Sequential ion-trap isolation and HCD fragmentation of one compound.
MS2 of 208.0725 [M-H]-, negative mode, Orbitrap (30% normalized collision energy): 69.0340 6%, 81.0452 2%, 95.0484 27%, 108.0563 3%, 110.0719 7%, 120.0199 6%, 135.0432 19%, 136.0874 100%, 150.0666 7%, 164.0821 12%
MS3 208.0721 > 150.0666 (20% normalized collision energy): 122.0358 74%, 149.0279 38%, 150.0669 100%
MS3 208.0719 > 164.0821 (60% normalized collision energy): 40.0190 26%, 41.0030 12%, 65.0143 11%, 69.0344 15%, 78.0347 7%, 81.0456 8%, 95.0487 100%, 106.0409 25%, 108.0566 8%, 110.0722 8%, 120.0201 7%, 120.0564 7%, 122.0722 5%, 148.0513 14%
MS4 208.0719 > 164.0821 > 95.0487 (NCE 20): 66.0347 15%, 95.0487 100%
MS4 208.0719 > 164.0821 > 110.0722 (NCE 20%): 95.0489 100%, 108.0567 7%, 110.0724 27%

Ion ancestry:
C9H10N3O3- -(C2H2O2)-> C7H8N3O-
C9H10N3O3- -(CO2)-> C8H10N3O- -(C4H5O)-> C4H5N3-
C9H10N3O3- -(CO2)-> C8H10N3O- -(C3H2O)-> C5H8N3-
Q: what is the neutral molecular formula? C9H11N3O3
Resolved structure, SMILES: Cc1cc2n(n1)CCC(=O)N2CC(=O)O
